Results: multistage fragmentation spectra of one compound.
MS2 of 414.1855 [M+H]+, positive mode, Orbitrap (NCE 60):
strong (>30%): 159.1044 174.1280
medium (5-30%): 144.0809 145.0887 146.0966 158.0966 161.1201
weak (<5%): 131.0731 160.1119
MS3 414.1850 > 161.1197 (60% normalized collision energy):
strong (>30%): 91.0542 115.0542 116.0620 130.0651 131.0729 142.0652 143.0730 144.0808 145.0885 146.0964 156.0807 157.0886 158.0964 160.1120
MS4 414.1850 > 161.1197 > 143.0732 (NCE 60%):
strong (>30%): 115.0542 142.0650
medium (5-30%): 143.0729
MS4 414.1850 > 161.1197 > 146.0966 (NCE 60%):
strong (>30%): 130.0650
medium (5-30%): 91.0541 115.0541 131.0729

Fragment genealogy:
C22H28N3O3S+ -(C11H13N2O3S)-> C11H15N+ -(CH6)-> C10H9N+
C22H28N3O3S+ -(C11H13N2O3S)-> C11H15N+ -(CH3)-> C10H12N+
1. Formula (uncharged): C22H27N3O3S
2. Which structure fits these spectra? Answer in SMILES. Cc1cc(C)c2c(c1)N(CC(=O)N1c3ccc(S(N)(=O)=O)cc3CC1C)CCC2
